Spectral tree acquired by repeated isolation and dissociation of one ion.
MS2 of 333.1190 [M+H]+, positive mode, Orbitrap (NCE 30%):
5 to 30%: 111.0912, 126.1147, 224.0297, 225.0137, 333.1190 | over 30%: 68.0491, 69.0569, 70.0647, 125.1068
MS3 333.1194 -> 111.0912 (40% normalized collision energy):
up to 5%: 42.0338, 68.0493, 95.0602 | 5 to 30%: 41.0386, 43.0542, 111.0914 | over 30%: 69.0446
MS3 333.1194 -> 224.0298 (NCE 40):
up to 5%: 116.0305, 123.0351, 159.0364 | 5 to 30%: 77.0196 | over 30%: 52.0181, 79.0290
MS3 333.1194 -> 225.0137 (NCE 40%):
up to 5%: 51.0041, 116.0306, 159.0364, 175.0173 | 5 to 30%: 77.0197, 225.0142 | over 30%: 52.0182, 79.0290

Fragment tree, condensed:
C13H19F2N4O2S+ -(C7H8F2N2O2S)-> C6H11N2+
C13H19F2N4O2S+ -(C7H11N)-> C6H8F2N3O2S+
C13H19F2N4O2S+ -(C4H13FN2)-> C9H6FN2O2S+
Molecular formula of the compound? C13H18F2N4O2S. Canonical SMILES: O=S(=O)(c1ccn(C2CC2(F)F)n1)N(C1CC1)C1CCNC1.
